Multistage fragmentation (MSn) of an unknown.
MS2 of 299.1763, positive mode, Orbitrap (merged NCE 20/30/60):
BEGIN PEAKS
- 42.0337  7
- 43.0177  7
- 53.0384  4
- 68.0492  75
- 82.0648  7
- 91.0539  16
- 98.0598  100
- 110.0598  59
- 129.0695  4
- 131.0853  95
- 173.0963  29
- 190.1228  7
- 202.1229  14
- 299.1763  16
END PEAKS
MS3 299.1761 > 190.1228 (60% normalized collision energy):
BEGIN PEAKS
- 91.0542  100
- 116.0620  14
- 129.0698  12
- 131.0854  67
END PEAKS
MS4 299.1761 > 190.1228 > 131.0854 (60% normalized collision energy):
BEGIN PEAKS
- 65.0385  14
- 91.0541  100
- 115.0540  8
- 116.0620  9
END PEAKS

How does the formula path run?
C18H23N2O2+ -(C6H7NO)-> C12H16NO+ -(C2H5NO)-> C10H11+
Fragmented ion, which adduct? [M+H]+. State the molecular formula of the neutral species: C18H22N2O2. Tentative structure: Cc1noc(C)c1CNC(=O)CC1CCCc2ccccc21.
